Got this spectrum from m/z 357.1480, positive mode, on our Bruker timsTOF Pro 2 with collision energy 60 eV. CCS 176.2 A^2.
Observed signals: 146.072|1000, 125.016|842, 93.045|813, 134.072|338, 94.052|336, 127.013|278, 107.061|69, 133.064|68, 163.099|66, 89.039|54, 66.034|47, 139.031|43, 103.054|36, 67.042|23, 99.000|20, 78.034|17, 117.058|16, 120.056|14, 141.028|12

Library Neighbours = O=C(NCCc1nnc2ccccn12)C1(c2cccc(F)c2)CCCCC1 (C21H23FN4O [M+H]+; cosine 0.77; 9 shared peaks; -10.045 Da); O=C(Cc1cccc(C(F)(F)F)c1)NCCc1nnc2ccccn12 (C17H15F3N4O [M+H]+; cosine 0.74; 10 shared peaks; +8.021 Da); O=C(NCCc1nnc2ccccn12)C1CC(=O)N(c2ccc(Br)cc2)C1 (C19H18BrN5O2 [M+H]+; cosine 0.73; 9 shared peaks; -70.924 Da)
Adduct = [M+H]+
Formula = C19H21ClN4O
Smiles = CC(C)C(C(=O)NCCc1nnc2ccccn12)c1ccc(Cl)cc1
